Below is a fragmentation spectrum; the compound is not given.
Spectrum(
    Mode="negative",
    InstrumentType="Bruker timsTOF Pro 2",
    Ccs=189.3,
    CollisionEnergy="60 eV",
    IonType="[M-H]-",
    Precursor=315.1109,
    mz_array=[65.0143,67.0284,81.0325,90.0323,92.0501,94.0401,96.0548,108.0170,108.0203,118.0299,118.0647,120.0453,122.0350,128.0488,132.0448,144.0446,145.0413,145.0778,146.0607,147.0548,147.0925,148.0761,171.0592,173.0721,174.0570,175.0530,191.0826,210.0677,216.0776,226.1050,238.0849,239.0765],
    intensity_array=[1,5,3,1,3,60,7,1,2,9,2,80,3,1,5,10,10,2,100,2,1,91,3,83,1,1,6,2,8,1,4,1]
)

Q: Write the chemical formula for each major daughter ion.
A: 173.0721 C10H9N2O-; 148.0761 C9H10NO-; 146.0607 C9H8NO-; 120.0453 C7H6NO-; 94.0401 C4H4N3-
Q: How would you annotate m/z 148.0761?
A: C9H10NO-
Q: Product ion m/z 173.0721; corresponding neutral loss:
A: C5H6N2O3
Q: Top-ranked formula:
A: C15H16N4O4
Q: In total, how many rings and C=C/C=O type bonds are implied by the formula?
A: 10
Q: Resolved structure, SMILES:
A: N(C(=O)c1cc2c([nH]c1=O)CCCC2)c1ccn(CC(=O)O)n1
